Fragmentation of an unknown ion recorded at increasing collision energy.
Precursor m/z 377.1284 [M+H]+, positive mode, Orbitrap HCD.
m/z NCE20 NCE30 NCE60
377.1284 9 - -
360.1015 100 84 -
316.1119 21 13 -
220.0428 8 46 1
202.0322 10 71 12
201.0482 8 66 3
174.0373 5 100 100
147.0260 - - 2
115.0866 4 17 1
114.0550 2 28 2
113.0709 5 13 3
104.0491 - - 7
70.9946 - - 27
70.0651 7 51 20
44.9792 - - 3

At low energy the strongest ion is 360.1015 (C17H18N3O4S+), but at high energy 174.0373 (C10H8NS+) outgrows it.
FRAGMENTS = 360.1015 C17H18N3O4S+, 316.1119 C16H18N3O2S+, 202.0322 C11H8NOS+, 201.0482 C11H9N2S+, 174.0373 C10H8NS+, 115.0866 C5H11N2O+, 114.0550 C5H8NO2+, 113.0709 C5H9N2O+
FORMULA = C17H20N4O4S
SMILES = NC(=O)NCCCC(NC(=O)Cc1csc(-c2ccccc2)n1)C(=O)O
